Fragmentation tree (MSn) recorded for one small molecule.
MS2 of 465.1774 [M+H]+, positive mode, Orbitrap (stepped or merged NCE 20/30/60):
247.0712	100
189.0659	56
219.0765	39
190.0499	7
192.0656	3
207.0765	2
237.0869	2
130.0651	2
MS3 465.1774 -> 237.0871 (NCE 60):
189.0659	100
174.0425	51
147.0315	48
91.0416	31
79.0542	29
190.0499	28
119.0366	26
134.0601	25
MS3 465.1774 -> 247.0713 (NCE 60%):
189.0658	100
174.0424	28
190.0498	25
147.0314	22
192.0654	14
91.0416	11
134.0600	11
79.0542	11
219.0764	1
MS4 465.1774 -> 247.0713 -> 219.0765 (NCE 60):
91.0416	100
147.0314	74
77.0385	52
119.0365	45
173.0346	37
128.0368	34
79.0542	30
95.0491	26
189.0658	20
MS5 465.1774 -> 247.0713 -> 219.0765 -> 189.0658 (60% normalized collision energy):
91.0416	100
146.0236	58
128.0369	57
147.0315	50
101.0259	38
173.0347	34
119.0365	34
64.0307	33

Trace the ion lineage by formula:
C24H25N4O6+ -(C12H14N2O2)-> C12H11N2O4+ -(CO)-> C11H11N2O3+ -(CH2O)-> C10H9N2O2+
{"formula": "C24H24N4O6", "smiles": "COC(=O)C(Cc1c[nH]c2ccccc12)NC(=O)Cn1cnc2cc(OC)c(OC)cc2c1=O"}
